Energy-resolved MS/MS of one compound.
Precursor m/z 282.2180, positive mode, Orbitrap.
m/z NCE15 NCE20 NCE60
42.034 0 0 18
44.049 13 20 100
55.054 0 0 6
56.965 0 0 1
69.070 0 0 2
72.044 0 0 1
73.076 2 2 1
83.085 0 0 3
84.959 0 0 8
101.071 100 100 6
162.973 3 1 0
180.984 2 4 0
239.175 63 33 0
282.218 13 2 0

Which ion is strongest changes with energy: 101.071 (C4H9N2O+) at the low end, 44.049 (C2H6N+) at the high end.
Q: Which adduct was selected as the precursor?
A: [M+H]+
Q: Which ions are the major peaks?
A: 239.175 C13H23N2O2+, 101.071 C4H9N2O+, 44.049 C2H6N+, 42.034 C2H4N+
Q: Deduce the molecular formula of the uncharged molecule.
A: C15H27N3O2
Q: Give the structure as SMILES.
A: CCCC1CCCCC1CNC(=O)N1CC(=O)N(C)C1
